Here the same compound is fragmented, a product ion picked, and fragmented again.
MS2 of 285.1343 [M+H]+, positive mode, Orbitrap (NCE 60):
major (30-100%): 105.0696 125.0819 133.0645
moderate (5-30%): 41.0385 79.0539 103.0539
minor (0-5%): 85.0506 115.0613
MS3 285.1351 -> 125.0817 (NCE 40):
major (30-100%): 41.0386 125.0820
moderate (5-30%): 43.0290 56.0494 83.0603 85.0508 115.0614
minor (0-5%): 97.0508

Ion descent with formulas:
C15H17N4O2+ -(C10H8O2)-> C5H9N4+
FORMULA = C15H16N4O2
SMILES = O=C(Nc1nncn1C1CC1)C1CCOc2ccccc21
